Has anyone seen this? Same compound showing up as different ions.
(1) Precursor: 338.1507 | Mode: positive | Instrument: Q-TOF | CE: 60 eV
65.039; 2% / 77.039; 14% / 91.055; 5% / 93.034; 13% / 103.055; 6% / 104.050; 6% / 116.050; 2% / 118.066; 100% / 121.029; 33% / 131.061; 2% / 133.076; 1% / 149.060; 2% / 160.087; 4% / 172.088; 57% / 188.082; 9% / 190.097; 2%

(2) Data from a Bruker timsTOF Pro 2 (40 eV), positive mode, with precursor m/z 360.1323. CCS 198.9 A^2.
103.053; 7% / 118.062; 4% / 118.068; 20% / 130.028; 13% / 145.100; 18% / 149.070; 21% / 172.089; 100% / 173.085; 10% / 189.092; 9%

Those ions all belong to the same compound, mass 337.1434 from 338.1507 as [M+H]+; 337.1431 from 360.1323 as [M+Na]+.
Suggest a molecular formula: C19H19N3O3. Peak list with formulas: from the [M+H]+ precursor, 188.082 C10H10N3O+; 172.088 C10H10N3+; 121.029 C7H5O2+; 93.034 C6H5O+; 77.039 C6H5+. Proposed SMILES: CCOc1ccc(C(=O)OCc2nnc(-c3ccccc3)n2C)cc1.
